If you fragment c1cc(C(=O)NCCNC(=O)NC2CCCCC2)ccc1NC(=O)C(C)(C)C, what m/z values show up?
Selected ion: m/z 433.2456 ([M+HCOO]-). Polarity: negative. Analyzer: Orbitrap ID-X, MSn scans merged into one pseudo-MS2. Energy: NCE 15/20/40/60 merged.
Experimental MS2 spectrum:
# abundant (over 30%)
176.1072 262.1546 387.2381
# less abundant (5 to 30%)
41.9982 [CNO-] 215.1179 [C13H15N2O-] 245.1281 288.1339 [C15H18N3O3-]
# low abundance (up to 5%)
92.0502 [C6H6N-]
